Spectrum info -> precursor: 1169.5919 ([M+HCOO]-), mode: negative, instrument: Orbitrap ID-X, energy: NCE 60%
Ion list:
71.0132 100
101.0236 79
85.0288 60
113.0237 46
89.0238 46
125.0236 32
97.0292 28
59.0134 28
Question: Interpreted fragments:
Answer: 101.0236 C4H5O3-; 85.0288 C4H5O2-; 71.0132 C3H3O2-
Question: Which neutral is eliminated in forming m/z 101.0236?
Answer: C51H88O23
Question: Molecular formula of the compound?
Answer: C54H92O24
Question: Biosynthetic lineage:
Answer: Terpenoids / Triterpenoids
Question: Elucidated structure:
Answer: CC(CCC(OC1OC(COC2OC(CO)C(O)C(O)C2O)C(O)C(O)C1OC1OC(CO)C(O)C(O)C1O)C(C)(C)O)C1CCC2(C)C3CC=C4C(CCC(OC5OC(CO)C(O)C(O)C5O)C4(C)C)C3(C)C(O)CC12C
Question: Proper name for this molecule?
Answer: Siamenoside I
